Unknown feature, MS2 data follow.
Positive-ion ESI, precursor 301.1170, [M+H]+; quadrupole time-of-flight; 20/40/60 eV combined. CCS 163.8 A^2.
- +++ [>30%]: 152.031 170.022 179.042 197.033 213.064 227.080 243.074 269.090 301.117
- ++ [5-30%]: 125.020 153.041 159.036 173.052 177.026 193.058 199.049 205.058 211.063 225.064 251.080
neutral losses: CH4O (methanol) to 269.090
formula: C14H15F3N2O2
smiles: COCC1CN(c2cc(C#N)ccc2C(F)(F)F)CCO1
